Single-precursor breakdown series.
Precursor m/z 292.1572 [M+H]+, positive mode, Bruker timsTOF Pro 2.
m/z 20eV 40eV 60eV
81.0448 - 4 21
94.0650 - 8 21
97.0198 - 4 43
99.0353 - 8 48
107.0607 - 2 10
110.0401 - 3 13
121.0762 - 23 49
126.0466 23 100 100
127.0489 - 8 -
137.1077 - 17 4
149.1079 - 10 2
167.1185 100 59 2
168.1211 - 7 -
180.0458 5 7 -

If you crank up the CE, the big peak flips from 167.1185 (C9H15N2O+) to 126.0466 (C5H5FN3+).
Identify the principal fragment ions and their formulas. 167.1185 C9H15N2O+; 137.1077 C8H13N2+; 126.0466 C5H5FN3+; 121.0762 C7H9N2+; 99.0353 C4H4FN2+; 97.0198 C4H2FN2+; 94.0650 C6H8N+; 81.0448 C4H5N2+. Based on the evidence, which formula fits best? C14H18FN5O. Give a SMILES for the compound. CCn1nccc1C1OCCC1CNc1ncc(F)cn1.
